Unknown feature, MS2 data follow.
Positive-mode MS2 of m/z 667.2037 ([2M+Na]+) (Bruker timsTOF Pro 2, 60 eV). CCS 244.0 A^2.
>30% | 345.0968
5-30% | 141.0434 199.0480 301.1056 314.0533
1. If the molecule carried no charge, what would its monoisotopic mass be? 322.1066
2. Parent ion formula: C34H28N8NaO6+
3. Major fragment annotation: 345.0968 C17H14N4NaO3+, 314.0533 C16H9N3NaO3+, 141.0434 C7H6N2Na+
4. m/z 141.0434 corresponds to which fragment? C7H6N2Na+
5. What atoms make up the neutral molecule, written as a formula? C17H14N4O3
6. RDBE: 13
7. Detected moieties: amide, benzene ring, pyridine, pyrimidine
8. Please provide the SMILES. CNC(=O)c1ccccc1NC(=O)c1cnc2ccccn2c1=O
